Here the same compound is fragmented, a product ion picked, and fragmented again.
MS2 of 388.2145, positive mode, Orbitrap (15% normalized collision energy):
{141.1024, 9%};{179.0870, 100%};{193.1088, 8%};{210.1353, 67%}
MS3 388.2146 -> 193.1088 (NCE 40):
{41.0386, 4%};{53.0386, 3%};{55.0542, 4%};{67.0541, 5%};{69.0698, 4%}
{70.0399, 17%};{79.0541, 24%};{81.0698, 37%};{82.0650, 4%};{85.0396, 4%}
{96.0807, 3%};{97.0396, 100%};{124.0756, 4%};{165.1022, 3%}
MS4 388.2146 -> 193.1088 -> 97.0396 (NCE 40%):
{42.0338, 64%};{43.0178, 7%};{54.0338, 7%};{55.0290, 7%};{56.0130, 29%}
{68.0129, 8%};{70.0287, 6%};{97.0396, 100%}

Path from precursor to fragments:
C20H27FN5O2+ -(C11H14FNO)-> C9H13N4O+ -(C5H8N2)-> C4H5N2O+
{"adduct": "[M+H]+", "formula": "C20H26FN5O2", "smiles": "CC1(C)CC(NC(=O)N2CCC(Cn3ccnn3)CC2)c2ccc(F)cc2O1"}
